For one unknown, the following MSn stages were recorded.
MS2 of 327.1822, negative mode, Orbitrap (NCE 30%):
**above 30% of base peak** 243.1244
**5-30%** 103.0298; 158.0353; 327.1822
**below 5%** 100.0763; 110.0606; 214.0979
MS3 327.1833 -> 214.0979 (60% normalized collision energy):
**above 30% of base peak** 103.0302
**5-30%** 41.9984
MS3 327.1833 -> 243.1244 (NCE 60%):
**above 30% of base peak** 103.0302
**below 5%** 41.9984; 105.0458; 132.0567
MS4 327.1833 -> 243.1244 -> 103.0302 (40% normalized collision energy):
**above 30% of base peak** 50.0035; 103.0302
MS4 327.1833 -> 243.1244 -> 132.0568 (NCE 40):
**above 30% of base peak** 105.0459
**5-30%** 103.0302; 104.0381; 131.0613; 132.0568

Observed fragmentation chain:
C18H23N4O2- -(C6H11NO)-> C12H12N3O-
C18H23N4O2- -(C5H8O)-> C13H15N4O- -(C7H12N2O)-> C6H3N2-
C18H23N4O2- -(C5H8O)-> C13H15N4O- -(C6H9NO)-> C7H6N3-
Adduct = [M-H]-
Formula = C18H24N4O2
Smiles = CCC(C)C(=O)N1CCCC(C(=O)NCc2ccnc(C#N)c2)C1
